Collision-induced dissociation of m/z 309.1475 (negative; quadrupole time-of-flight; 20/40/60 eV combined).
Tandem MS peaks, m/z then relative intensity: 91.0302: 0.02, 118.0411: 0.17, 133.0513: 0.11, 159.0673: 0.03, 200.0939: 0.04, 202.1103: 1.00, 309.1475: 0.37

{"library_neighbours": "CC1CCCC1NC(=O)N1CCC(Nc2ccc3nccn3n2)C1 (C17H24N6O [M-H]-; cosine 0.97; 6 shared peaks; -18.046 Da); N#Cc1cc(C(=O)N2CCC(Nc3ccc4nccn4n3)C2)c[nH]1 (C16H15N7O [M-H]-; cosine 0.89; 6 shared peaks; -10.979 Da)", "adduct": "[M-H]-", "formula": "C16H18N6O", "precursor_ion": "C16H17N6O-", "fragments": "202.1103 C10H12N5-, 200.0939 C10H10N5-, 159.0673 C8H7N4-, 133.0513 C6H5N4-, 118.0411 C6H4N3-", "rdbe": "11", "smiles": "Cc1[nH]ccc1C(=O)N1CCC(Nc2ccc3nccn3n2)C1"}
